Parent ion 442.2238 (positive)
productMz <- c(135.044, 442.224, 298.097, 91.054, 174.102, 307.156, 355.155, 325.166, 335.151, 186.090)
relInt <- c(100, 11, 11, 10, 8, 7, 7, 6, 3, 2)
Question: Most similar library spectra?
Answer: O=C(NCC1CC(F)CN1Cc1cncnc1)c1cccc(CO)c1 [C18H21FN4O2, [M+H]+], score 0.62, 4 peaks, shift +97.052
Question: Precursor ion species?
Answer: [M+H]+
Question: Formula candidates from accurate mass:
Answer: C26H27N5O2 (+0.1 ppm), C16H33F2N7OS2 (+2.1 ppm), C14H30F2N9O3P (-2.7 ppm), C15H29F2N7O6 (+4.0 ppm); 52 CHNOPSFCl formulas within 5 ppm
Question: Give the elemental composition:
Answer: C26H27N5O2
Question: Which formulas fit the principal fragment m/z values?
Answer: 355.155 C22H19N4O+; 307.156 C18H19N4O+; 174.102 C10H12N3+; 135.044 C8H7O2+; 91.054 C7H7+
Question: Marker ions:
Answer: 135.044 = methylenedioxybenzyl or methoxybenzoyl, 91.054 = benzyl/tropylium
Question: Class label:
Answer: Organoheterocyclic compounds / Piperidines
Question: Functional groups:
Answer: amide, methoxy, benzene ring, pyridine, piperidine
Question: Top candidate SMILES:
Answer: COc1ccccc1C(=O)N1CCCC2(C1)Nc1cccnc1N=C2NCc1ccccc1
Question: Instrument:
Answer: Orbitrap ID-X
Question: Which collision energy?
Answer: 45% (normalized)
